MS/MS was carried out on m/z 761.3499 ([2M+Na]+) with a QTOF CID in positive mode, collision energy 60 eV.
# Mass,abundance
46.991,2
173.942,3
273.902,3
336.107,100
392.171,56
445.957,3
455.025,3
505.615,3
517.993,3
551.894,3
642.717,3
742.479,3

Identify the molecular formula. C19H23N5O3. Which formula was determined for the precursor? C38H46N10NaO6+. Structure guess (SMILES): Cc1noc(COCC(=O)Nc2cc(-c3ccccc3)nn2C(C)(C)C)n1.
